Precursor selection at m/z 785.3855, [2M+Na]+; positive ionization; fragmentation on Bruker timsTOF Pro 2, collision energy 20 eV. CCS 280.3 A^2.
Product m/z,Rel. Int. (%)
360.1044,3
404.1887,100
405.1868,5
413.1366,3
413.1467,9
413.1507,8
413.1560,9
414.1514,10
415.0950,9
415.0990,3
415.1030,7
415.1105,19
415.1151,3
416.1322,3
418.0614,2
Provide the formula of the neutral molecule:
C21H24FN5O
